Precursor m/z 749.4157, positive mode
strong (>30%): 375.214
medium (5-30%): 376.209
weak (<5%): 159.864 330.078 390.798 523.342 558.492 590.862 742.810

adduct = [2M+H]+
formula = C16H25F3N6O
instrument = Bruker timsTOF Pro 2
collision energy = 20 eV
ccs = 274.9
